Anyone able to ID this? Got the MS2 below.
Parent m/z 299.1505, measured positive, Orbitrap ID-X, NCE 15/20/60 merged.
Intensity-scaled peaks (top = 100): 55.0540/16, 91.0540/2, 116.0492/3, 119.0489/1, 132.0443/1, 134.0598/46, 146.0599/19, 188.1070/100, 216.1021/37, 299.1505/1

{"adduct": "[M+H]+", "precursor_ion": "C16H19N4O2+", "fragments": "216.1021 C13H14NO2+, 188.1070 C12H14NO+, 146.0599 C9H8NO+, 134.0598 C8H8NO+, 55.0540 C4H7+", "formula": "C16H18N4O2", "groups": "amide; lactam; benzene ring; pyrazole", "smiles": "CC(C)C(C(=O)Nc1cn[nH]c1)N1Cc2ccccc2C1=O"}
